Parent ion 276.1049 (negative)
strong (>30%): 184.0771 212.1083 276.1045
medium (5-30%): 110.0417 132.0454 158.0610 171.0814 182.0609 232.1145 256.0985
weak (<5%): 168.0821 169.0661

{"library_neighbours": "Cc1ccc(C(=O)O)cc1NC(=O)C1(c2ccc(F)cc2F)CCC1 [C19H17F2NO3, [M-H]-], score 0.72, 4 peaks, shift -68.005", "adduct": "[M-H]-", "candidate_formulas": "C10H19F4NOS (-0.6 ppm), C15H16FNO3 (+2.7 ppm), C13H18F3NS (+3.5 ppm), C10H17ClFN5O (+5.8 ppm); 22 CHNOPSFCl formulas within 10 ppm", "formula": "C15H16FNO3", "fragments": "256.0985 C15H14NO3-, 212.1083 C14H14NO-, 184.0771 C12H10NO-", "rdbe": "8", "smiles": "O=C(CC1=CCCCC1)Nc1cc(C(=O)O)ccc1F", "name": "3-[2-(cyclohex-1-en-1-yl)acetamido]-4-fluorobenzoic acid", "instrument": "Bruker timsTOF Pro 2", "collision_energy": "stepped 20/40/60 eV"}
